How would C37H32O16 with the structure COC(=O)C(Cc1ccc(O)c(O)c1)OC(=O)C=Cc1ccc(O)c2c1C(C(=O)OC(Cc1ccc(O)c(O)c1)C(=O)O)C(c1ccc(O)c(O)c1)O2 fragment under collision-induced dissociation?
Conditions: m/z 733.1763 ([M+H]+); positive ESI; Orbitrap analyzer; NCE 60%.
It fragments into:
<pre>
(79.0539 : 6) C6H7+,
(107.0489 : 22) C7H7O+,
(135.0439 : 41) C8H7O2+,
(137.0232 : 7) C7H5O3+,
(138.0311 : 8) C7H6O3+,
(139.0387 : 4) C7H7O3+,
(153.0545 : 100) C8H9O3+,
(163.0392 : 11) C9H7O3+,
(165.0699 : 4),
(193.0651 : 4),
(221.0602 : 21) C15H9O2+,
(225.0555 : 9) C14H9O3+,
(239.0712 : 8) C15H11O3+,
(249.0552 : 30) C16H9O3+,
(253.0503 : 4) C15H9O4+,
(267.0662 : 13) C16H11O4+,
(277.0505 : 21) C17H9O4+,
(281.0458 : 7) C16H9O5+,
(295.0613 : 20) C17H11O5+,
(323.0560 : 4) C18H11O6+
</pre>
